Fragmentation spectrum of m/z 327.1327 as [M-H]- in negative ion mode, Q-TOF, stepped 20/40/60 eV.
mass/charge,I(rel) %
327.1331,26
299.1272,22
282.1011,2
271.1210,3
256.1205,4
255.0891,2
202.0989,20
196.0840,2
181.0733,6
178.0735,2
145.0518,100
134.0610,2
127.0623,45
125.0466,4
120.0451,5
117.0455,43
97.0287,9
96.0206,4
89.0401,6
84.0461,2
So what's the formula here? C14H16N8O2. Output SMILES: CC(C(=O)N(C)Cc1n[nH]c(=O)[nH]1)n1nnc(-c2ccccc2)n1. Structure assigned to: N-methyl-N-[(5-oxo-4,5-dihydro-1H-1,2,4-triazol-3-yl)methyl]-2-(5-phenyl-2H-1,2,3,4-tetrazol-2-yl)propanamide.
